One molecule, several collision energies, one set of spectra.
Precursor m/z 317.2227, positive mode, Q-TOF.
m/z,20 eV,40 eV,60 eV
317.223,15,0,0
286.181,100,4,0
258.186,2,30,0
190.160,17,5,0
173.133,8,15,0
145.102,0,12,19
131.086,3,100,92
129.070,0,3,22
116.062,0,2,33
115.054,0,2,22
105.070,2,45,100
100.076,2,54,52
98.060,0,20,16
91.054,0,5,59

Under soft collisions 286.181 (C18H24NO2+) leads; under hard collisions 105.070 (C8H9+) leads.
1. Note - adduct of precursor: [M+H]+
2. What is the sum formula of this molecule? C19H28N2O2
3. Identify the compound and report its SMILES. CCC1C(c2ccc(C)cc2)CCN1C(=O)CCCC(=O)NC
